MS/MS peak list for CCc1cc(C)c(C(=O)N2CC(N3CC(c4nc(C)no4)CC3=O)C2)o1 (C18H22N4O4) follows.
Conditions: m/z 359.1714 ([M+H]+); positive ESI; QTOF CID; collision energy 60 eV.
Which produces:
+ ≤ 5 %	123.054	77.037	136.077	82.066	123.082
++ 5–30 %	94.066	140.070	83.023	122.060
+++ > 30 %	137.060
CCS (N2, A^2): 253.8
